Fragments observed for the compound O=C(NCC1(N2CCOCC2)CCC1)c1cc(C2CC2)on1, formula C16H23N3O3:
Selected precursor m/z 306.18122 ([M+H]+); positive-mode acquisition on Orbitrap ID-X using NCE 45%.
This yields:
S (30-100%): 67.05385 [C5H7+], 88.07535 [C4H10NO+], 153.06572 [C7H9N2O2+], 154.04965
M (5-30%): 69.03312 [C4H5O+], 82.06477 [C5H8N+], 83.07264 [C5H9N+], 100.07528 [C5H10NO+], 110.05971 [C6H8NO+], 131.08533, 154.12239 [C9H16NO+], 163.12282 [C10H15N2+], 176.09303, 219.11327 [C12H15N2O2+]
W (0-5%): 68.01278 [C3H2NO+], 126.09112 [C7H12NO+], 149.07087 [C8H9N2O+], 163.08690 [C9H11N2O+], 191.11762 [C11H15N2O+], 306.18280
